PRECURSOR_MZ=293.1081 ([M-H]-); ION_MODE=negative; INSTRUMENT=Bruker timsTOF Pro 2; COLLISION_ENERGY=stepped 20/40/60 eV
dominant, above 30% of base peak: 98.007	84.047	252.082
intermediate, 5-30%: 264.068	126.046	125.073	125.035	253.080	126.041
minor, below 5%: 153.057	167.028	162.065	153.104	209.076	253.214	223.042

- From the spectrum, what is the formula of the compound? C13H18N4O2S
- Deduced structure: CCc1onc(C)c1NC(=O)NC(C)c1ncc(C)s1
